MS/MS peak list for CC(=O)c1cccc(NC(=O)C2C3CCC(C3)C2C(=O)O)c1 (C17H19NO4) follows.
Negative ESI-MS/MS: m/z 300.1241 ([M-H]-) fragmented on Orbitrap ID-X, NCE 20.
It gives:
s [30-100%]:
134.0604 [C8H8NO-] 165.0548 [C9H9O3-] 300.1231 [C17H18NO4-]
m [5-30%]:
256.1334 [C16H18NO2-] 282.1126 [C17H16NO3-]
